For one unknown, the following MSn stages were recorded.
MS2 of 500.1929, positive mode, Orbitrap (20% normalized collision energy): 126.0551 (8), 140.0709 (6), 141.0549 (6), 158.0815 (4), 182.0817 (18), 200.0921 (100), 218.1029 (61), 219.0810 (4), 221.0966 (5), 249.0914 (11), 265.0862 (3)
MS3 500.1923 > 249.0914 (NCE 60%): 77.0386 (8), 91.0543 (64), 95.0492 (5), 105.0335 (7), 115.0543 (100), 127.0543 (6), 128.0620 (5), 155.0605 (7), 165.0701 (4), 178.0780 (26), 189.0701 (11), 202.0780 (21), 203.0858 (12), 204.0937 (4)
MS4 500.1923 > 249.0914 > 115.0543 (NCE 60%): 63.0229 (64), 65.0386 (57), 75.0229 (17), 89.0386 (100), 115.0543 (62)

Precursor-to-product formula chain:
C26H30NO9+ -(C9H17NO7)-> C17H13O2+ -(C8H6O2)-> C9H7+
Question: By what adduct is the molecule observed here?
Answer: [M+H]+
Question: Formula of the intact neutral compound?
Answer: C26H29NO9
Question: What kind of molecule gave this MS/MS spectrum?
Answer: Carbohydrates and carbohydrate conjugates
Question: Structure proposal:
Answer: COCC1OC(OC2OC(=O)C(C(O)c3ccccc3)=C2c2ccccc2)C(NC(C)=O)C(O)C1O
